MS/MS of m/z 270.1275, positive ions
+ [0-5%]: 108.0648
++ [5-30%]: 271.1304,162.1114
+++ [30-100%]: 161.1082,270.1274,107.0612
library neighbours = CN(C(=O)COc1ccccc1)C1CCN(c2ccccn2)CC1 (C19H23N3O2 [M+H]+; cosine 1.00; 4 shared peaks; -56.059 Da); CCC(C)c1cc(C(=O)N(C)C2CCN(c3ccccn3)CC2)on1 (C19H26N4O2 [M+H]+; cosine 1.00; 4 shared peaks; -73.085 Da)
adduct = [M+H]+
formula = C12H19N3O2S
name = N-methyl-N-[1-(pyridin-2-yl)piperidin-4-yl]methanesulfonamide
smiles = CN(C1CCN(c2ccccn2)CC1)S(C)(=O)=O
instrument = Bruker timsTOF Pro 2
collision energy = 20 eV
ccs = 154.7
